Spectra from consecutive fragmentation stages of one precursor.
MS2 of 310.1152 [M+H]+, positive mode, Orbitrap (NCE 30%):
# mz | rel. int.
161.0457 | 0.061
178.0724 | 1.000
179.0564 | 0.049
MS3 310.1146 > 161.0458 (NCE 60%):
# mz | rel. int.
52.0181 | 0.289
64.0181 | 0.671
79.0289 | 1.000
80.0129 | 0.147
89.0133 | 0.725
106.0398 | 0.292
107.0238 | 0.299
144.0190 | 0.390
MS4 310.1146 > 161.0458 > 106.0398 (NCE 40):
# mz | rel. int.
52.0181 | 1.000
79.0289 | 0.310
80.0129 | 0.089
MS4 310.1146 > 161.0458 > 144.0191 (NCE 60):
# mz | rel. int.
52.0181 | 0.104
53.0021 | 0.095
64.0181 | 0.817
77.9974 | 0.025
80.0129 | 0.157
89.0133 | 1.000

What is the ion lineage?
C12H16N5O5+ -(C5H11NO4)-> C7H5N4O+ -(C2HNO)-> C5H4N3+
C12H16N5O5+ -(C5H11NO4)-> C7H5N4O+ -(H3N)-> C7H2N3O+
- Assigned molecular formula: C12H15N5O5
- State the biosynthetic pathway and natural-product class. Carbohydrates > Nucleosides
- Structure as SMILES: NC(=O)c1cn(C2OC(CO)C(O)C2O)c2ncnc(N)c12
- What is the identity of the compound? sangivamycin
